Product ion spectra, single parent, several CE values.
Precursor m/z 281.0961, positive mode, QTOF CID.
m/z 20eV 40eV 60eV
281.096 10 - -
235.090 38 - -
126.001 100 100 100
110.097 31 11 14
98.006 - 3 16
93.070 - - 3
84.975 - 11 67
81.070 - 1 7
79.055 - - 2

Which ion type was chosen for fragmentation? [M+H]+
Main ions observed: 235.090 C12H15N2OS+, 126.001 C5H4NOS+, 110.097 C7H12N+, 98.006 C4H4NS+
Q: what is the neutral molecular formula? C13H16N2O3S
Assigned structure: Cc1nscc1C(=O)N1CC2CCCC2C1C(=O)O
